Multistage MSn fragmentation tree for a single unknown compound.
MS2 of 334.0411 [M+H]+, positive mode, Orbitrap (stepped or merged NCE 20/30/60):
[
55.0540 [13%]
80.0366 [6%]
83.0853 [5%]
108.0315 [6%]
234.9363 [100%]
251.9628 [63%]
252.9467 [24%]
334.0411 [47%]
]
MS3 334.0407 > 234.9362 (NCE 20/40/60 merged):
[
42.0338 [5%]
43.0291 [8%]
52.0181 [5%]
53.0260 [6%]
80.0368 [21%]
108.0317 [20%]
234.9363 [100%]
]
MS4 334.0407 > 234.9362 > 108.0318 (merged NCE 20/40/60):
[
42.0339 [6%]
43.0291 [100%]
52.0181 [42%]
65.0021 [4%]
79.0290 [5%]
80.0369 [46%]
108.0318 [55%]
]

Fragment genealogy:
C11H17IN3O+ -(C6H13N)-> C5H4IN2O+ -(I)-> C5H4N2O+
1. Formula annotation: C11H16IN3O
2. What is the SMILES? Cn1cc(I)c(C(=O)NC2CCCCC2)n1
